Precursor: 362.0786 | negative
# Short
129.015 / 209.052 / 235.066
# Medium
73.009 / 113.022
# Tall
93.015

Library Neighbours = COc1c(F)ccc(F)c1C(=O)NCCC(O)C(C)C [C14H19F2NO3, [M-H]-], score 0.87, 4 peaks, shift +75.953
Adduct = [M-H]-
Neutral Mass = 363.0853
Formula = C17H15F2N3O2S
Smiles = c1(S(=O)(=O)Nc2ccccc2-n2nc(C)cc2C)c(F)cccc1F
Instrument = Bruker timsTOF Pro 2
Collision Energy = 60 eV
Ccs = 176.7
